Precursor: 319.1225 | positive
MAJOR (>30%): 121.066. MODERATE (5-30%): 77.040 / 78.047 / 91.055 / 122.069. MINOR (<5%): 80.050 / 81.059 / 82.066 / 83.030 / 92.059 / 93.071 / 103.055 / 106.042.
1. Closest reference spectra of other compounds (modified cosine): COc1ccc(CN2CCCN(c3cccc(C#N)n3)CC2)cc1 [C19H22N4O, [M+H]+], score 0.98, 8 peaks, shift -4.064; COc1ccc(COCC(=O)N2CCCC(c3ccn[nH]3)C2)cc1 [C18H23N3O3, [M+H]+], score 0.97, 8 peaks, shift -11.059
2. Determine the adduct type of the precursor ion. [M+H]+
3. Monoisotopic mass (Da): 318.1150
4. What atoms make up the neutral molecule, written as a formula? C15H18N4O2S
5. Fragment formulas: 121.066 C8H9O+, 91.055 C7H7+, 78.047 C6H6+, 77.040 C6H5+
6. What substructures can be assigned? amide; methoxy; tertiary amine; benzene ring
7. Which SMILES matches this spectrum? COc1ccc(CN2CCC2C(=O)Nc2nnc(C)s2)cc1
8. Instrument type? Bruker timsTOF Pro 2
9. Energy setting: 60 eV
10. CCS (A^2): 175.7
